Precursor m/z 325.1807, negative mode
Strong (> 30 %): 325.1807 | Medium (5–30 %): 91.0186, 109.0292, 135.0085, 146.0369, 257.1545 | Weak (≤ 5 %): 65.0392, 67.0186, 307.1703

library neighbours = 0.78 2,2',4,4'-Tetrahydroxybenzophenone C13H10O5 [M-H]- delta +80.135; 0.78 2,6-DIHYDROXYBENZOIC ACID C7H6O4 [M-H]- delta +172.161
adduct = [M-H]-
neutral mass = 326.1882
formula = C21H26O3
fragments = 146.0369 C9H6O2-, 135.0085 C7H3O3-, 109.0292 C6H5O2-, 91.0186 C6H3O-, 65.0392 C5H5-
class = Organic oxygen compounds / Organooxygen compounds
np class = Polyketides; Aromatic polyketides; Catechols with side chains
groups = ketone; phenol; benzene ring; long alkyl chain
smiles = O=C(CCCCCCCCc1ccccc1)c1c(O)cccc1O
name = Malabaricone a
main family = Myristicaceae
instrument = Orbitrap ID-X
collision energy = NCE 20/60 merged
